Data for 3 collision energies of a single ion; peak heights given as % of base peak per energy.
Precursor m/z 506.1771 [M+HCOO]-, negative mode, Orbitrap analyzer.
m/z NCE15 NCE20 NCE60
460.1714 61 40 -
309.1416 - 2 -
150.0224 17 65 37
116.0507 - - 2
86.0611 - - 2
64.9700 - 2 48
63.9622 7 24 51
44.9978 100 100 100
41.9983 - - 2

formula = C23H28FN3O4S
smiles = O=C(NCc1ccccc1CS(=O)(=O)N1CCOCC1)N1CCCC1c1ccc(F)cc1
